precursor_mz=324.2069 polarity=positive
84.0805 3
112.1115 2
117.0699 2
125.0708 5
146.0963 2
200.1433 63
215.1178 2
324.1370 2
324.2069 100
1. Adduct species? [M+H]+
2. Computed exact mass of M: 323.1998
3. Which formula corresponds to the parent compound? C20H25N3O
4. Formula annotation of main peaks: 200.1433 C14H18N+; 125.0708 C6H9N2O+
5. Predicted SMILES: CCc1cnc(OC2CCN(C3Cc4ccccc4C3)CC2)nc1
6. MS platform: Orbitrap ID-X
7. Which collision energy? NCE 20%
